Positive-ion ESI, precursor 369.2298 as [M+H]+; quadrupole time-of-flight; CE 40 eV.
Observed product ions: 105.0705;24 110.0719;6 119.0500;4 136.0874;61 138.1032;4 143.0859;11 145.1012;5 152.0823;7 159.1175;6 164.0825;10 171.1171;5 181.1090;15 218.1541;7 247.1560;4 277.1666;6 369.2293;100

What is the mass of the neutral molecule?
368.2212
Composition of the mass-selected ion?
C21H29N4O2+
Elemental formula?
C21H28N4O2
What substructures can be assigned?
amide; benzene ring
2D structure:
Cc1ccccc1C1(CNC(=O)C2CCc3nnc(C)n3C2)CCOCC1
